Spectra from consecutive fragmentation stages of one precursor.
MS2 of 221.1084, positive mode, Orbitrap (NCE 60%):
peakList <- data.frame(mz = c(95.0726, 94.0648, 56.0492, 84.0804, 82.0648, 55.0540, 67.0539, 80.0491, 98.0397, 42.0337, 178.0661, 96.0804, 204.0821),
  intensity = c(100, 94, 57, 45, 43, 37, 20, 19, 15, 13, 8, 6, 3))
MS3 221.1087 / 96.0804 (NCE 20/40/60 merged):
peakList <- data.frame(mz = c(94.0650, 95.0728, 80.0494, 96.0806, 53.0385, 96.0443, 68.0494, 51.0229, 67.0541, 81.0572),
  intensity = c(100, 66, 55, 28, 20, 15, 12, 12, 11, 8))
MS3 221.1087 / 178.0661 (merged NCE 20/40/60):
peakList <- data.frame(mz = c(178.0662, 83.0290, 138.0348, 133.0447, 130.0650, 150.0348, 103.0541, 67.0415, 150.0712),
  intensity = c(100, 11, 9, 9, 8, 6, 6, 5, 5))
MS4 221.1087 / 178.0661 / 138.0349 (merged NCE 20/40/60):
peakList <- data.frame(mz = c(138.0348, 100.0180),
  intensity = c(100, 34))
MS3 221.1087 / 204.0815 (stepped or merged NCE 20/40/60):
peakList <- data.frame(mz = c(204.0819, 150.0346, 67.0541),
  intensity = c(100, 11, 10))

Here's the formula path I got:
C12H14FN2O+, minus C2H5N gives C10H9FNO+, minus C3H4 gives C7H5FNO+
C12H14FN2O+, minus H3N gives C12H11FNO+
Adduct: [M+H]+
Formula: C12H13FN2O
Smiles: Fc1ccc2c(C3CCNCC3)noc2c1
